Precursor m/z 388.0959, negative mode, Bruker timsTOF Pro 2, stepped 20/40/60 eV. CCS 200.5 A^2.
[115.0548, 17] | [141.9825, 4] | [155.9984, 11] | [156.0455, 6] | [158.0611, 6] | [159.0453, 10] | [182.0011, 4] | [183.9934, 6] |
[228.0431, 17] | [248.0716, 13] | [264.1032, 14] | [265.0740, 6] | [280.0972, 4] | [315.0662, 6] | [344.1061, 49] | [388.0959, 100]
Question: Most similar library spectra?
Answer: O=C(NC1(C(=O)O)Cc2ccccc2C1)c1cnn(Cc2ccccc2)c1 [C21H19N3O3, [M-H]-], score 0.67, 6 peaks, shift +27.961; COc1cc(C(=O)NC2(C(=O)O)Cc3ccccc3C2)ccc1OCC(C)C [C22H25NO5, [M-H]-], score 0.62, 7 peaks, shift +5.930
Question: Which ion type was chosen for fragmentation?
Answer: [M-H]-
Question: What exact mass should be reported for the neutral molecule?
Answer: 389.1030
Question: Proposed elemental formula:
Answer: C20H20ClNO5
Question: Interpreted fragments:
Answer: 344.1061 C19H19ClNO3-, 264.1032 C17H14NO2-, 228.0431 C10H11ClNO3-, 159.0453 C10H7O2-, 158.0611 C10H8NO-, 156.0455 C10H6NO-, 155.9984 C7H5ClO2-, 115.0548 C9H7-
Question: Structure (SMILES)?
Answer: CCOc1c(Cl)cc(C(=O)NC2(C(=O)O)Cc3ccccc3C2)cc1OC
